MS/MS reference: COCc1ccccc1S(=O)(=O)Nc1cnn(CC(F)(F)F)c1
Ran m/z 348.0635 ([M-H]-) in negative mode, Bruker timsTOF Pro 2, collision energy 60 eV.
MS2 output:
(210.9984; 22)
(186.0692; 42)
(186.0254; 21)
(185.0273; 999)
(168.9961; 73)
(168.0572; 97)
(153.0017; 70)
(140.0512; 33)
(125.0074; 23)
(121.0651; 156)
(121.0293; 194)
(116.0502; 374)
(107.0506; 25)
(105.0339; 643)
(93.0335; 103)
(91.0546; 555)
(77.0392; 160)
(63.9618; 25)
Collision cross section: 182.2
